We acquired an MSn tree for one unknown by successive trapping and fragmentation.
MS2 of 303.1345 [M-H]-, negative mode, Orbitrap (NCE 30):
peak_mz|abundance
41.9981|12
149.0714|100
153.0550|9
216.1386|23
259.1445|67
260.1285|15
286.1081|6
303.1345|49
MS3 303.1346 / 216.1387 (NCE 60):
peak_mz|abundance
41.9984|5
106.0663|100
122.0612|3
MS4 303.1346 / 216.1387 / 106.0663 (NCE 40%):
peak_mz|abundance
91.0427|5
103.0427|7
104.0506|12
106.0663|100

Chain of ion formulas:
C16H19N2O4-, minus C2HNO3 gives C14H18NO-, minus C7H10O gives C7H8N-
Q: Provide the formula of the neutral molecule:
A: C16H20N2O4
Q: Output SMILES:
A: NC(=O)Cc1ccc(NC(=O)C2CCCC(C(=O)O)C2)cc1
